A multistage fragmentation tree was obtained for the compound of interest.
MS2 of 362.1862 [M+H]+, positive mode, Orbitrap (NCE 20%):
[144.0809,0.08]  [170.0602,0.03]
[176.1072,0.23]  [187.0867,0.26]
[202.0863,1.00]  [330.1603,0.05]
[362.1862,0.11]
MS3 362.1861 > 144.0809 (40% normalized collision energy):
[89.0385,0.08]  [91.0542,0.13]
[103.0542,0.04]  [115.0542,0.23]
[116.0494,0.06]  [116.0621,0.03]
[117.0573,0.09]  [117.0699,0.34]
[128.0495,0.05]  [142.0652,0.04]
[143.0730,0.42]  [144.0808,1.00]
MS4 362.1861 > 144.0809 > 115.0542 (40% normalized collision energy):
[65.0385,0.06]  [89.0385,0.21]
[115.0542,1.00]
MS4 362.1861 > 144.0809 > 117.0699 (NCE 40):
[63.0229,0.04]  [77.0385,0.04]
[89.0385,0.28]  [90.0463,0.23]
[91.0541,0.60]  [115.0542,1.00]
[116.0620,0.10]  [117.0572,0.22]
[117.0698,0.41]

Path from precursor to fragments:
C22H24N3O2+ -(C12H14N2O2)-> C10H10N+ -(CH3N)-> C9H7+
C22H24N3O2+ -(C12H14N2O2)-> C10H10N+ -(CHN)-> C9H9+
{"formula": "C22H23N3O2", "smiles": "COCCn1c(C(=O)NCCc2c[nH]c3ccccc23)cc2ccccc21", "name": "N-[2-(1H-indol-3-yl)ethyl]-1-(2-methoxyethyl)-1H-indole-2-carboxamide"}
